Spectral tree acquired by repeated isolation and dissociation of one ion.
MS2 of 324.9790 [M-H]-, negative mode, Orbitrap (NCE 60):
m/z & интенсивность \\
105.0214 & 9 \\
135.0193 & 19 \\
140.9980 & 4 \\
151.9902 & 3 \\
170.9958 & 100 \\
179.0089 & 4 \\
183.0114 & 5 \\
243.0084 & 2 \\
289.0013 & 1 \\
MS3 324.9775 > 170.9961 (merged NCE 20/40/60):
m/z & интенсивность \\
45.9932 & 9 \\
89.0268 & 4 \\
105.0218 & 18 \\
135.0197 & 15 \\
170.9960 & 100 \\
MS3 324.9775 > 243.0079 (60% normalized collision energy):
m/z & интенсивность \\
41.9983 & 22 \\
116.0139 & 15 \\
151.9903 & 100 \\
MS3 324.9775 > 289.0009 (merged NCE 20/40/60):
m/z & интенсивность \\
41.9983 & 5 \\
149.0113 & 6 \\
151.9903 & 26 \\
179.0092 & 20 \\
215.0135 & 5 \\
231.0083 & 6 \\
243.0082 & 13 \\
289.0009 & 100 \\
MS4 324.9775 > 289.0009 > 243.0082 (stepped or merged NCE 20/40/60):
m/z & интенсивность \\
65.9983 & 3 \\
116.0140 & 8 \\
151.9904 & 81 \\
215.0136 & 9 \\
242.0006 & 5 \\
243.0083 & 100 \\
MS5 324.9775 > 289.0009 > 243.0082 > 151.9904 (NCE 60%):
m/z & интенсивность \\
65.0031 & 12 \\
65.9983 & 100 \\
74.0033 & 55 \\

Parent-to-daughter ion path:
C13H7Cl2N2O4- -(C7H3ClO2)-> C6H4ClN2O2-
C13H7Cl2N2O4- -(ClHNO2)-> C13H6ClNO2-
C13H7Cl2N2O4- -(ClH)-> C13H6ClN2O4- -(NO2)-> C13H6ClNO2- -(C6H3O)-> C7H3ClNO-
1. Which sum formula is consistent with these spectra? C13H8Cl2N2O4
2. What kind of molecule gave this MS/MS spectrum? Benzene and substituted derivatives / Anilides
3. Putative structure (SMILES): Clc1cc([N+](=O)[O-])ccc1NC(=O)c1cc(Cl)ccc1O
4. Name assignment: niclosamide
